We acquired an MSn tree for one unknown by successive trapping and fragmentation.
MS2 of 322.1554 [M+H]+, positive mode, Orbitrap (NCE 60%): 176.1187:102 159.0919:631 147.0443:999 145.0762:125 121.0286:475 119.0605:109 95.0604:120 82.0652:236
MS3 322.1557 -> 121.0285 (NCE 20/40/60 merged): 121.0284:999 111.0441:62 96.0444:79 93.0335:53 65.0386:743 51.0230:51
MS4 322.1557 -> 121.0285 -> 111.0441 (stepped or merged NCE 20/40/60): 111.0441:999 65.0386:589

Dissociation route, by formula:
C19H20N3O2+ -(C12H15N3)-> C7H5O2+
Q: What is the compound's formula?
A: C19H19N3O2
Q: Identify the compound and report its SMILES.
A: O=C(C=CN1CC2CC1CN2c1ccccn1)c1ccccc1O
